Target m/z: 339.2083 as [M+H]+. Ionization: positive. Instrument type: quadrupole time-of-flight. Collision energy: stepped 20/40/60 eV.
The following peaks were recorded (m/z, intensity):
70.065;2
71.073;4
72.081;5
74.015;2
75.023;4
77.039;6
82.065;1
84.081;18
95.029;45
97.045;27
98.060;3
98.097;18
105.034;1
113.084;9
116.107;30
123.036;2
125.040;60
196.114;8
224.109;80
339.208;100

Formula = C18H27FN2O3
Groups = amide, tertiary amine, benzene ring, morpholine, aryl fluoride
Name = N-[2-(2,6-dimethylmorpholin-4-yl)-2-methylpropyl]-2-(4-fluorophenoxy)acetamide
Smiles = CC1CN(C(C)(C)CNC(=O)COc2ccc(F)cc2)CC(C)O1
